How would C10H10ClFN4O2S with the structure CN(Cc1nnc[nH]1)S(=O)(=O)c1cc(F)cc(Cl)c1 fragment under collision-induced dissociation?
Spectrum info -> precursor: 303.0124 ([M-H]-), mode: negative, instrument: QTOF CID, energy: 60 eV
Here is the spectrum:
192.9529|0.15 "C6H3ClFO2S-"
158.0181|0.52
144.9857|0.26
128.9923|0.34
93.9966|1.00 "CH4NO2S-"
89.0011|0.24
64.9703|0.58 "HO2S-"
63.9614|0.36 "O2S-"
